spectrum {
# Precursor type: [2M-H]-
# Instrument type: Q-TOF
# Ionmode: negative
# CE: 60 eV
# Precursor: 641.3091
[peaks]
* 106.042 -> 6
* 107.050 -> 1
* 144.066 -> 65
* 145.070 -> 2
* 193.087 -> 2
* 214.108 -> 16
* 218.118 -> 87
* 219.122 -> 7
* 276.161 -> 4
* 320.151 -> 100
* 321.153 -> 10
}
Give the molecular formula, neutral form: C17H23NO5
Main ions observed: 320.151 C17H22NO5-, 276.161 C16H22NO3-, 218.118 C13H16NO2-, 214.108 C10H16NO4-, 144.066 C6H10NO3-, 106.042 C7H6O-
Count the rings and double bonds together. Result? 7
Exam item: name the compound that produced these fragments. 4-[3-(4-hydroxyphenyl)-2,2-dimethylpropanoyl]-2-methylmorpholine-2-carboxylic acid
Best-matching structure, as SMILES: CC(C)(Cc1ccc(O)cc1)C(=O)N1CCOC(C)(C(=O)O)C1
